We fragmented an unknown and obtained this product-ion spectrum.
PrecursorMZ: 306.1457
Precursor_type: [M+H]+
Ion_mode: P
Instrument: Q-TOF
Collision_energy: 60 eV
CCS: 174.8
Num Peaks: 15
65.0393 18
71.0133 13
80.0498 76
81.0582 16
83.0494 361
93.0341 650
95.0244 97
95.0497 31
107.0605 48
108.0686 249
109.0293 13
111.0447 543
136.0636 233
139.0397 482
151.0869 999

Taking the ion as [M+H]+, the neutral mass is 306.1457 - 1.0073 = 305.1384 Da.
Accurate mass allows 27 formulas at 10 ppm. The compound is C15H19N3O4 (+2.8 ppm, 8 rings plus double bonds).
Fragment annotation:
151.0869 C8H11N2O+, loss of C7H9NO3
139.0397 C7H7O3+, loss of C8H13N3O
111.0447 C6H7O2+, loss of C9H13N3O2
93.0341 C6H5O+, loss of C9H15N3O3
83.0494 C5H7O+, loss of C10H13N3O3
Fragment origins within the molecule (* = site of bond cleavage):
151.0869 *C(=O)c1cc(C(C)(C)C)n[nH]1
139.0397 *Cc1cc(C)c(C(=O)O)o1
111.0447 *C(=O)c1oc(*)cc1C
93.0341 *Cc1cc(C)c(*)o1
So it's Cc1cc(CNC(=O)c2cc(C(C)(C)C)n[nH]2)oc1C(=O)O, which fits C15H19N3O4.
